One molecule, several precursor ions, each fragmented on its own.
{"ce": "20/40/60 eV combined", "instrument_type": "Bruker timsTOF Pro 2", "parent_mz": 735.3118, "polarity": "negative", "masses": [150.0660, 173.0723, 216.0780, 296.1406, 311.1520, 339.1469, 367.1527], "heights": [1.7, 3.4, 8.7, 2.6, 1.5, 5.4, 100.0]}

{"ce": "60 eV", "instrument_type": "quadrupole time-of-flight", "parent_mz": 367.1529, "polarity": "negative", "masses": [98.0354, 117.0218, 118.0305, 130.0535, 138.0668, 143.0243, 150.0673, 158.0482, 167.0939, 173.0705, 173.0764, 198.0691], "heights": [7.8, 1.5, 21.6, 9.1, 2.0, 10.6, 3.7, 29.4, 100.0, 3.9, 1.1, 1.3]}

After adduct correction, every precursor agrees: 368.1595 from 735.3118 as [2M-H]-, 368.1602 from 367.1529 as [M-H]-.
Q: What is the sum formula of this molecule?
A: C18H20N6O3
Q: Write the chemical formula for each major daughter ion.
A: from the [2M-H]- precursor, 367.1527 C18H19N6O3-, 216.0780 C11H10N3O2-, 173.0723 C10H9N2O-
Q: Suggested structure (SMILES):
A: COc1cccc(-c2cc(C(=O)N3CCCC(c4nc(=O)[nH][nH]4)C3)[nH]n2)c1
